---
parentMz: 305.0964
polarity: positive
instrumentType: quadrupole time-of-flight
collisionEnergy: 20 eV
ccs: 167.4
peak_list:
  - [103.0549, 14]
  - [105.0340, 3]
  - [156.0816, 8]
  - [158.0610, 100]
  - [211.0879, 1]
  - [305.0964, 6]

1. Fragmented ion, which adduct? [M+H]+
2. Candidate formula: C15H16N2O3S
3. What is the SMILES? C#CCN(Cc1ncc(-c2ccccc2)o1)S(=O)(=O)CC
